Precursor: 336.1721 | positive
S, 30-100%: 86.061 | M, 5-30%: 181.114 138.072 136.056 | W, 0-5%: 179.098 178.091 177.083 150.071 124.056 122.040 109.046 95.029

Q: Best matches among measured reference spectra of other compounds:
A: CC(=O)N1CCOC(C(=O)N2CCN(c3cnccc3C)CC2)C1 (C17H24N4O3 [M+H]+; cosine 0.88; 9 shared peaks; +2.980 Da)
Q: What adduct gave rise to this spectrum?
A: [M+H]+
Q: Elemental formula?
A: C17H22FN3O3
Q: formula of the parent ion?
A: C17H23FN3O3+
Q: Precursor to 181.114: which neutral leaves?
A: C7H9NO3
Q: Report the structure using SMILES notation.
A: CC(=O)N1CCOC(C(=O)N2CCN(c3cccc(F)c3)CC2)C1
Q: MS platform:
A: Bruker timsTOF Pro 2
Q: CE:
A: 60 eV
Q: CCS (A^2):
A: 173.7
